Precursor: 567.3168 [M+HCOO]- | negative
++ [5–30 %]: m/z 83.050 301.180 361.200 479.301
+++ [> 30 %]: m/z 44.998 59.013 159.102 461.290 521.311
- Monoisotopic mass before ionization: 522.3193
- Candidate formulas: C31H43FN4S (-1.2 ppm), C29H46O8 (-1.3 ppm), C16H44FN10O6P (+3.6 ppm), C28H50ClF2O2P (-3.6 ppm), C20H46ClF3N8S (-4.0 ppm); 68 CHNOPSFCl formulas within 5 ppm
- Predicted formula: C29H46O8
- Formula, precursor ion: C30H47O10-
- What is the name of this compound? 3-O-Acetyl-20-hydroxyecdysone
- Canonical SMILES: CC(=O)OC1CC2C(=O)C=C3C(CCC4(C)C(C(C)(O)C(O)CCC(C)(C)O)CCC34O)C2(C)CC1O
- Instrument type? Orbitrap ID-X
- Collision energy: NCE 30
